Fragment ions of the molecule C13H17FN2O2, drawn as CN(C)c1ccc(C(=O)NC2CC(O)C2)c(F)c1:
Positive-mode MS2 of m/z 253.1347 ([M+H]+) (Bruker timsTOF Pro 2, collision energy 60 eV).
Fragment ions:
STRONG (above 30% of base peak) at m/z 77.0396, 95.0298 [C6H4F+], 96.0375 [C6H5F+], 97.0453 [C6H6F+], 109.0454 [C7H6F+], 122.0408 [C7H5FN+], 123.0484 [C7H6FN+], 166.0669 [C9H9FNO+].
MEDIUM (5-30%) at m/z 83.0300, 91.0550, 152.0515 [C8H7FNO+].
Ion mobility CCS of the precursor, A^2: 155.9
